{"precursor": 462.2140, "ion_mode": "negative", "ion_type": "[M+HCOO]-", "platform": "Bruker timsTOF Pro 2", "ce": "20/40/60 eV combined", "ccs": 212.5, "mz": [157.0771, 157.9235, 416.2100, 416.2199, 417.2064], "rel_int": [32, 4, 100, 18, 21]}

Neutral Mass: 417.2165
Precursor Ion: C25H28N5O4-
Formula: C24H27N5O2
Rdbe: 14
Groups: amide; tertiary amine; benzene ring; piperazine; pyrazole
Name: N-benzyl-2-{4-[3-(3-methyl-1H-pyrazol-1-yl)benzoyl]piperazin-1-yl}acetamide
Smiles: Cc1ccn(-c2cccc(C(=O)N3CCN(CC(=O)NCc4ccccc4)CC3)c2)n1
